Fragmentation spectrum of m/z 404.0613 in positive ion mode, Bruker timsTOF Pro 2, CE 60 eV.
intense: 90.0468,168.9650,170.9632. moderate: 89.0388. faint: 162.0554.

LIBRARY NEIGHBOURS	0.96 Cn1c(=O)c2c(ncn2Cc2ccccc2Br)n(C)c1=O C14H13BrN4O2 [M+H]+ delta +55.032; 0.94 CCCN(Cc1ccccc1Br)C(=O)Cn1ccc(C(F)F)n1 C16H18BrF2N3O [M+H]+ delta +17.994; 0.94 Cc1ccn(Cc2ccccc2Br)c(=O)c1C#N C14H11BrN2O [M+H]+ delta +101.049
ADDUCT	[M+H]+
FORMULA	C18H18BrN3O3
SMILES	NC(=O)CN(CCn1c(=O)oc2ccccc21)Cc1ccc(Br)cc1
